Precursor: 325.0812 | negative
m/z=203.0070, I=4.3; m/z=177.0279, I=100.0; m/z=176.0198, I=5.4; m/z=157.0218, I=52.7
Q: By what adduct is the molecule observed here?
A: [M-H]-
Q: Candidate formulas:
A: C15H13F3N2O3 (+2.0 ppm), C8H10F4N8O2 (+6.7 ppm), C11H20Cl2N4O3 (-8.5 ppm); 80 CHNOPSFCl formulas within 10 ppm
Q: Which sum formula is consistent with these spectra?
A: C15H13F3N2O3
Q: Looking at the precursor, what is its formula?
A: C15H12F3N2O3-
Q: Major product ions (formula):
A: 203.0070 C7H2F3N2O2-, 177.0279 C6H4F3N2O-, 176.0198 C6H3F3N2O-, 157.0218 C6H3F2N2O-
Q: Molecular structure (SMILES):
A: COC(C(=O)Nc1cc(C(F)(F)F)c[nH]c1=O)c1ccccc1
Q: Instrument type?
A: Bruker timsTOF Pro 2
Q: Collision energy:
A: 40 eV
Q: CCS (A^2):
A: 174.3
